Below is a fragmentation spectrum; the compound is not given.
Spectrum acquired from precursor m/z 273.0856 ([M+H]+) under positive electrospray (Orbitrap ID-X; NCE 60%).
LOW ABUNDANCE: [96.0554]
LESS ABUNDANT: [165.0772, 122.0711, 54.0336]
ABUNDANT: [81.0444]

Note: [M+H]+ assumed; M = 273.0856 - 1.0073 = 272.0783 Da.
Mass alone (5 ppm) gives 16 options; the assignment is C9H13ClN6O2, error -1.9 ppm, RDBE 6.
Explained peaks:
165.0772 C7H9N4O+, loss of C2H5ClN2O
122.0711 C6H8N3+, loss of C3H6ClN3O2
Suggested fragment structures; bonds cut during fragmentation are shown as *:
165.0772 *C(=O)NCc1cnc(C)nc1N
122.0711 *Cc1cnc(C)nc1N
Hit: Nimustine, C9H13ClN6O2, Cc1ncc(CNC(=O)N(CCCl)N=O)c(N)n1
